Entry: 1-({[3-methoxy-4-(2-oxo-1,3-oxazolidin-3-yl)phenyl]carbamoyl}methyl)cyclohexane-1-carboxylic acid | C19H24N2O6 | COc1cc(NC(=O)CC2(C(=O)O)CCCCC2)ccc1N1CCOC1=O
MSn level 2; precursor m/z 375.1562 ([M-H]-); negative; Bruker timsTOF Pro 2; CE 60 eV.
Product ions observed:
mz <- c(103.0302, 105.0466, 107.0620, 131.0614, 133.0415, 146.0482, 148.0282, 148.0642, 161.0724, 175.0520, 207.0786, 257.1298)
intensity <- c(9, 22, 16, 12, 100, 35, 14, 20, 20, 44, 16, 34)
CCS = 198.4
